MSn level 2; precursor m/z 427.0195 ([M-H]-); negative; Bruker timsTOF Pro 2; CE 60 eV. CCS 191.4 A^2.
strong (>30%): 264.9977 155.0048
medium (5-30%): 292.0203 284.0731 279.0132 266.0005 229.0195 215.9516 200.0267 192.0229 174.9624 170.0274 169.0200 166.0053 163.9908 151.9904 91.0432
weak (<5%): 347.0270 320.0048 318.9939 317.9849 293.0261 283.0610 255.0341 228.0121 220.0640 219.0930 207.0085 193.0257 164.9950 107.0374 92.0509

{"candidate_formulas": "C17H17ClN2O5S2 (+0.1 ppm), C15H11ClF2N6O3S (-0.5 ppm), C11H13Cl2F2N8O2P (+5.5 ppm), C20H11Cl2FN4O2 (+5.8 ppm), C13H12F4N4O4S2 (+7.4 ppm); 350 CHNOPSFCl formulas within 10 ppm", "formula": "C17H17ClN2O5S2", "fragments": "192.0229 C10H7ClNO-, 174.9624 C6H4ClO2S-, 170.0274 C7H8NO2S-", "groups": "amide, sulfone, aniline nitrogen, sulfonamide, benzene ring, aryl chloride", "smiles": "CS(=O)(=O)c1ccc(NS(=O)(=O)c2ccc(Cl)c(C(=O)N3CCC3)c2)cc1"}
